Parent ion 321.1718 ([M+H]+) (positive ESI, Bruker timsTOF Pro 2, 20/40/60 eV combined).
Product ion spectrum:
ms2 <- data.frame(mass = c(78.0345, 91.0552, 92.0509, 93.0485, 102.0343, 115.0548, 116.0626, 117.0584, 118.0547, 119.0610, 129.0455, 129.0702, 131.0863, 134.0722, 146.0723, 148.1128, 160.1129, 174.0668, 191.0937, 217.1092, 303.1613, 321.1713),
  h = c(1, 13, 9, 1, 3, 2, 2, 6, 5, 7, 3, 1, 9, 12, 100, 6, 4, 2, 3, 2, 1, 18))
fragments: 146.0723 C8H8N3+; 134.0722 C7H8N3+; 131.0863 C10H11+; 92.0509 C6H6N+; 91.0552 C7H7+
diagnostic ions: 91.0552 = benzyl/tropylium
formula: C19H20N4O
rdbe: 12
smiles: Cc1nn(CC(=O)NC2(C)CC2c2ccccc2)c2ncccc12
